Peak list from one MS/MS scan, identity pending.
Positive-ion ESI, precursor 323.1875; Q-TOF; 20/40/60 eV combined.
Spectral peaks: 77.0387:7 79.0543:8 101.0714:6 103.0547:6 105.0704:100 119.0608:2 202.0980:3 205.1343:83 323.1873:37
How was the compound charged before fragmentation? [M+H]+. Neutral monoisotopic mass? 322.1794. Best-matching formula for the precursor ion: C19H23N4O+. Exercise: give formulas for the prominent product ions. 205.1343 C12H17N2O+; 105.0704 C8H9+; 103.0547 C8H7+; 79.0543 C6H7+; 77.0387 C6H5+. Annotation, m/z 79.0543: C6H7+. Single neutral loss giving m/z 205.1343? C7H6N2. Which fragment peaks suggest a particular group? 77.0387 = phenyl. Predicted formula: C19H22N4O. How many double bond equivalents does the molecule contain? 11. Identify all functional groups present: urea; benzene ring; imidazole. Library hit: 3-[3-(1H-1,3-benzodiazol-1-yl)propyl]-1-[(2-methylphenyl)methyl]urea. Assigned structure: Cc1ccccc1CNC(=O)NCCCn1cnc2ccccc21.
